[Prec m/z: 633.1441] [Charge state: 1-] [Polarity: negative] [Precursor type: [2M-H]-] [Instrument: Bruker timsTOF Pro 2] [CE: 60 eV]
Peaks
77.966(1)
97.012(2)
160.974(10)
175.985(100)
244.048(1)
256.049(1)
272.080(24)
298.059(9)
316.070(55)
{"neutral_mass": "317.0756", "formula": "C13H19NO4S2", "fragments": "316.070 C13H18NO4S2-, 298.059 C13H16NO3S2-, 272.080 C12H18NO2S2-, 175.985 C5H6NO2S2-, 160.974 C5H5O2S2-", "groups": "carboxylic acid, sulfonamide, piperidine, thiophene", "smiles": "Cc1ccsc1S(=O)(=O)N1CCC(CCC(=O)O)CC1", "name": "3-{1-[(3-methylthiophen-2-yl)sulfonyl]piperidin-4-yl}propanoic acid"}
